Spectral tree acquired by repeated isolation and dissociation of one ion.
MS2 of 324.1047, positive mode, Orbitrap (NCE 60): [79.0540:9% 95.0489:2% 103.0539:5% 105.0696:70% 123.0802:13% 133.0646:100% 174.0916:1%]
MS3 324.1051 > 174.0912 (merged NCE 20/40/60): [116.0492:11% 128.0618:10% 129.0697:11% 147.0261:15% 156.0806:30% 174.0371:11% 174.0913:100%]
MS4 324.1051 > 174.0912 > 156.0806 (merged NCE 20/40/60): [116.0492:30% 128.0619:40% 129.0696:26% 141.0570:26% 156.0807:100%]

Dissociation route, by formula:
C19H18NO2S+ -(C8H6OS)-> C11H12NO+ -(H2O)-> C11H10N+
ADDUCT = [M+H-H2O]+
FORMULA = C19H19NO3S
SMILES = Cc1ccc(C(=O)NCC(O)c2cc(-c3ccco3)cs2)c(C)c1
